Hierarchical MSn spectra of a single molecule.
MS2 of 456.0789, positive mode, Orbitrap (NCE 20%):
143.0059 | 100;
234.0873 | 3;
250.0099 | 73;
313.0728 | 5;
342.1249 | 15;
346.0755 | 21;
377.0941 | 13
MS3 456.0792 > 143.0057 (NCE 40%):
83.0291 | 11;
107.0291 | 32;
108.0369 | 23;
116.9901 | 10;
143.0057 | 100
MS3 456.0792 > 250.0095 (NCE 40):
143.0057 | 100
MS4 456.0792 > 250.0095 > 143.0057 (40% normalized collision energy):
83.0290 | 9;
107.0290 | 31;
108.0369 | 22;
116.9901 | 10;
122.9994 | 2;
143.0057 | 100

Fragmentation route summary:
C19H20ClFN3O5S+ -(C12H15N3O5S)-> C7H5ClF+
C19H20ClFN3O5S+ -(C10H10N2O3)-> C9H10ClFNO2S+ -(C2H5NO2S)-> C7H5ClF+
1. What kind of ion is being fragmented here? [M+H]+
2. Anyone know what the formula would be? C19H19ClFN3O5S
3. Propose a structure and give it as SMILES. COc1ccc(OC)c(-c2noc(CN(Cc3c(F)cccc3Cl)S(C)(=O)=O)n2)c1
